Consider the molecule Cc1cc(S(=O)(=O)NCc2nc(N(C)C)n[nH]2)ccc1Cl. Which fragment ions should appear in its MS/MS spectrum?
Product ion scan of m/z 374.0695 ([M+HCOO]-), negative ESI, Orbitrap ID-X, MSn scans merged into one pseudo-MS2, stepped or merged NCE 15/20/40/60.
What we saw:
mz=328.0633 int=44 [C12H15ClN5O2S-]; mz=203.9890 int=100 [C7H7ClNO2S-]; mz=140.0272 int=20; mz=79.9811 int=14 [H2NO2S-]; mz=78.9733 int=11 [HNO2S-]; mz=77.9654 int=7 [NO2S-]; mz=63.9623 int=5 [O2S-]; mz=61.9705 int=13 [NOS-]
